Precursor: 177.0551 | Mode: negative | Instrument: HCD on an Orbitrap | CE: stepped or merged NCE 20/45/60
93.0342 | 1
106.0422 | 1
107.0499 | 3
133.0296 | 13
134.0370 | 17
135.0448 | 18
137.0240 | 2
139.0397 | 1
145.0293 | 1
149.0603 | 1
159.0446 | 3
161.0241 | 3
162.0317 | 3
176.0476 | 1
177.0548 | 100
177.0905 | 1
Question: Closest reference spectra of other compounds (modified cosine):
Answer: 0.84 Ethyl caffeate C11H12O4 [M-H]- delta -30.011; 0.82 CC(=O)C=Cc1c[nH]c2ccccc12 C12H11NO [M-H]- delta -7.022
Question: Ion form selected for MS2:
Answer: [M-H]-
Question: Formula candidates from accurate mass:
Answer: C5H11ClN4O (+1.3 ppm), C8H12F2S (-2.3 ppm), C10H10O3 (-3.5 ppm)
Question: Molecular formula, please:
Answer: C10H10O3
Question: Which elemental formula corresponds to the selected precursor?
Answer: C10H9O3-
Question: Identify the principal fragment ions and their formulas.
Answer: 161.0241 C9H5O3-; 159.0446 C10H7O2-; 135.0448 C8H7O2-; 134.0370 C8H6O2-; 133.0296 C8H5O2-; 107.0499 C7H7O-
Question: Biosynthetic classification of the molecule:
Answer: Shikimates and Phenylpropanoids > Phenylpropanoids (C6-C3)
Question: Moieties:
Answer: ketone; phenol; benzene ring
Question: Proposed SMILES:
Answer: CC(=O)C=Cc1ccc(O)c(O)c1
Question: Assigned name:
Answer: Osmundacetone
Question: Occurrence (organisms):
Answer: Inonotus obliquus, Inonotus hispidus
